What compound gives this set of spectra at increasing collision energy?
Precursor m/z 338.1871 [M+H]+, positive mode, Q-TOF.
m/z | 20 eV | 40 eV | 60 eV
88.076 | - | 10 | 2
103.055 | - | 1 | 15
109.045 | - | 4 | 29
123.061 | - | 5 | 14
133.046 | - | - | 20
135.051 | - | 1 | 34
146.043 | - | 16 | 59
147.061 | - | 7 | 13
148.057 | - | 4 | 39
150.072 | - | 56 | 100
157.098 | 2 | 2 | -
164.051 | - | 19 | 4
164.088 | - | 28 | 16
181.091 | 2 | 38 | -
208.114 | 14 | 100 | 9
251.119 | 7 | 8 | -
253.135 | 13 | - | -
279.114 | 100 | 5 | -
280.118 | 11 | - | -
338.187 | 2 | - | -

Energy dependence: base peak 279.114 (C14H16FN2O3+) at low CE -> 150.072 (C9H9FN+) at high CE.
- Elemental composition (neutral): C17H24FN3O3
- Give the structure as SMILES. CC(C)NC(=O)NC(=O)C(C)N1CCOC(c2cccc(F)c2)C1
